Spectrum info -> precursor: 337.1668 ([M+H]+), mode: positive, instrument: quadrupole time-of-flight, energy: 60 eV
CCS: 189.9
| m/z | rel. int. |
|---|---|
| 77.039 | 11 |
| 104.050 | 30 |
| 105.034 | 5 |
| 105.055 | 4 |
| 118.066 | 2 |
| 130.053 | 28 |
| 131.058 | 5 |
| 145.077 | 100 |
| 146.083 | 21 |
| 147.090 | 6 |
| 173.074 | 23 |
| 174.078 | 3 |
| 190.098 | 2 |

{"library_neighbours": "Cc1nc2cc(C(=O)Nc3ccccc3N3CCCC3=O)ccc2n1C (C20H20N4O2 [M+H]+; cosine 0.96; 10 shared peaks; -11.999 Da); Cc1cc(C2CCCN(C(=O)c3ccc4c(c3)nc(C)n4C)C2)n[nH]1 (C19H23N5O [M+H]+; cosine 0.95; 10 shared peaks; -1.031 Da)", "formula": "C19H20N4O2", "fragments": "145.077 C9H9N2+, 130.053 C8H6N2+, 105.034 C7H5O+, 104.050 C7H6N+, 77.039 C6H5+", "smiles": "c1ccccc1C(=O)NCCNC(=O)c1ccc2c(c1)nc(C)n2C", "name": "N-{2-[(1,2-dimethyl-1H-1,3-benzodiazol-5-yl)formamido]ethyl}benzamide"}
